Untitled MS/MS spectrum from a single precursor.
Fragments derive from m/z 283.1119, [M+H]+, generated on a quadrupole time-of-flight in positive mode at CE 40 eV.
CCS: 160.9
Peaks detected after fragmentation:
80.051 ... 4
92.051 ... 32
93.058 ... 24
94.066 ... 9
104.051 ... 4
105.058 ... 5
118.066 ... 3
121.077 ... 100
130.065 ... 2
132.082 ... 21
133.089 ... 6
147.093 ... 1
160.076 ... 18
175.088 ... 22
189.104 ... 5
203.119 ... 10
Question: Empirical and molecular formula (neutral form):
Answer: C13H18N2O3S
Question: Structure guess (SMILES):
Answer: CN(Cc1cccnc1)C(=O)C1(S(C)(=O)=O)CCC1
